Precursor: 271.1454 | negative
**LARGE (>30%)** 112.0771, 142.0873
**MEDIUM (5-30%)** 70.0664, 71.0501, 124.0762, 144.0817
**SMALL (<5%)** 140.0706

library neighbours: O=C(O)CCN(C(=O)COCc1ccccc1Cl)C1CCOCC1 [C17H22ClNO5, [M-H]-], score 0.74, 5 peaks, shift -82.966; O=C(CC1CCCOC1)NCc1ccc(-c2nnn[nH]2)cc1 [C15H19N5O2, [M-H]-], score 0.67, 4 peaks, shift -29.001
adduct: [M-H]-
formula: C16H20N2O2
precursor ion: C16H19N2O2-
fragments: 142.0873 C7H12NO2-, 124.0762 C7H10NO-, 112.0771 C6H10NO-
rdbe: 8
smiles: O=C(CCc1c[nH]c2ccccc12)NC1CCCOC1
name: 3-(1H-indol-3-yl)-N-(oxan-3-yl)propanamide
instrument: Bruker timsTOF Pro 2
collision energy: 40 eV
ccs: 162.3
